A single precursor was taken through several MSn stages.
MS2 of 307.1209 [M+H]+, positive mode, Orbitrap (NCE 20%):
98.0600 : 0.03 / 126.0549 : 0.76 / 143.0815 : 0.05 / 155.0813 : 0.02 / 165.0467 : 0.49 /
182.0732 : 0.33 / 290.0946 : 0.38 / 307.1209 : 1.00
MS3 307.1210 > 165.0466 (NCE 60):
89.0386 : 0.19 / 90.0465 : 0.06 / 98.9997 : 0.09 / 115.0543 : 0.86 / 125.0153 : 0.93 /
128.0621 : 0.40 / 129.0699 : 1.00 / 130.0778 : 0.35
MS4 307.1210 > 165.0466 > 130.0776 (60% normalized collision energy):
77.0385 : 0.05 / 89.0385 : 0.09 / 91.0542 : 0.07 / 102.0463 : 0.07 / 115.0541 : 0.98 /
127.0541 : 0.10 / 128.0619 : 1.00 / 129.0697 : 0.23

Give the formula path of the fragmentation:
C16H20ClN2O2+ -(C6H10N2O2)-> C10H10Cl+ -(Cl)-> C10H10+
Elemental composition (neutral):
C16H19ClN2O2
What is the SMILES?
O=C1CC(C(=O)N2CCCC2c2ccc(Cl)cc2)CCN1
